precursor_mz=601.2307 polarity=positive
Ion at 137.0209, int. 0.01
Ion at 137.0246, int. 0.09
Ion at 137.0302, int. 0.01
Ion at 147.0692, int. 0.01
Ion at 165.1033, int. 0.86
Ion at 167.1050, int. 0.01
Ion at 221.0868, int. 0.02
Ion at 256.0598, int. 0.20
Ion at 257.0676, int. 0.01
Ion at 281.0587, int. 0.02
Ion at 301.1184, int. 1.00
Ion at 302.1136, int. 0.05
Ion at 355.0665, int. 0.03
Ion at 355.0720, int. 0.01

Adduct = [2M+H]+
Neutral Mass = 300.1110
Formula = C16H16N2O4
Fragments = 301.1184 C16H17N2O4+; 256.0598 C14H10NO4+; 165.1033 C9H13N2O+; 137.0246 C7H5O3+
Groups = amide; phenol; benzene ring
Smiles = CCNC(=O)c1cccc(NC(=O)c2c(O)cccc2O)c1
Instrument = Bruker timsTOF Pro 2
Collision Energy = 40 eV
Ccs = 232.1
